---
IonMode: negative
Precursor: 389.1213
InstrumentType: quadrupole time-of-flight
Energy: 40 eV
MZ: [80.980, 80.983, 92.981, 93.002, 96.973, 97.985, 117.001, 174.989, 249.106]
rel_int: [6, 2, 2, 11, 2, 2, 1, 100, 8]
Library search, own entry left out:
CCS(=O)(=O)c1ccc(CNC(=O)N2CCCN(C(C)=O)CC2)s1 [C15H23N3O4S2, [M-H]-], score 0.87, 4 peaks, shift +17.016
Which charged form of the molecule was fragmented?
[M+HCOO]-
What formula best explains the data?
C15H24N2O3S2
Peak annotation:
249.106 C13H17N2OS-, 174.989 C6H7O2S2-, 93.002 C2H5O2S-, 80.980 C4HS-
Structure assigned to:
N-{[5-(ethanesulfonyl)thiophen-2-yl]methyl}-2-methylazepane-1-carboxamide
Structure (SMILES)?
CCS(=O)(=O)c1ccc(CNC(=O)N2CCCCCC2C)s1
